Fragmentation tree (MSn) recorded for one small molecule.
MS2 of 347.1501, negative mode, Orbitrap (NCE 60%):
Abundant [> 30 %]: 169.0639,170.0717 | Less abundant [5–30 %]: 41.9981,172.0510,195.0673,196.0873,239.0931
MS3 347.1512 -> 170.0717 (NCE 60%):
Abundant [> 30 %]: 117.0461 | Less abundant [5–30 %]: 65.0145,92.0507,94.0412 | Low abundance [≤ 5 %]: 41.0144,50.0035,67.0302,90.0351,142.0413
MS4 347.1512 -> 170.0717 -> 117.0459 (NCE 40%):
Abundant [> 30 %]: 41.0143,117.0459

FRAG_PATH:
C20H19N4O2- -(C10H11NO2)-> C10H8N3- -(C3H3N)-> C7H5N2-
Question: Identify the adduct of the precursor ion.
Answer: [M-H]-
Question: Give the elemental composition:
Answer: C20H20N4O2
Question: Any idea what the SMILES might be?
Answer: CC(NC(=O)c1ccc(Nc2ncccn2)cc1)C(O)c1ccccc1
